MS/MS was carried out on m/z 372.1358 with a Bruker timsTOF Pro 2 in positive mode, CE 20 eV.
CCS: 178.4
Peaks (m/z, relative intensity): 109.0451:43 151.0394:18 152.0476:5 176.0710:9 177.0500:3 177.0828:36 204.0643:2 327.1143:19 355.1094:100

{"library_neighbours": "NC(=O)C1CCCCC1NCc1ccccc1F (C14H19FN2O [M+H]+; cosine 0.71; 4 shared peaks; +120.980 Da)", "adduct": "[M+H]+", "candidate_formulas": "C19H18FN3O4 (+1.0 ppm), C12H15F2N9O3 (+5.2 ppm), C15H24ClF2NO5 (-7.0 ppm); 97 CHNOPSFCl formulas within 10 ppm", "formula": "C19H18FN3O4", "fragments": "355.1094 C19H16FN2O4+; 327.1143 C18H16FN2O3+; 177.0828 C10H10FN2+; 151.0394 C8H7O3+; 109.0451 C7H6F+", "neutral_losses": "H3N (ammonia) to 355.1094, CH3NO (formamide (or NH3 + CO)) to 327.1143", "smiles": "COc1ccc(C(N)=O)c(OC(C)c2nc(Cc3ccc(F)cc3)no2)c1", "name": "2-(1-{3-[(4-fluorophenyl)methyl]-1,2,4-oxadiazol-5-yl}ethoxy)-4-methoxybenzamide"}
